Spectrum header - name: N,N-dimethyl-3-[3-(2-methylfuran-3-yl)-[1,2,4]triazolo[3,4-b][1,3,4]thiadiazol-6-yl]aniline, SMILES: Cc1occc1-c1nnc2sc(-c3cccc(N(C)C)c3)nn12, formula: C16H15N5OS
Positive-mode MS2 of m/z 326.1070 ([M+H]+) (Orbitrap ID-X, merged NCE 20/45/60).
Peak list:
|m/z|интенсивность|отнесение|
|---|---|---|
|42.034|31|C2H4N+|
|79.054|30|C6H7+|
|91.054|54|C7H7+|
|95.049|28||
|105.058|29|C7H7N+|
|108.044|51||
|108.081|131|C7H10N+|
|120.081|57|C8H10N+|
|145.076|572||
|146.084|533||
|164.053|88||
|326.106|1000|C16H16N5OS+|
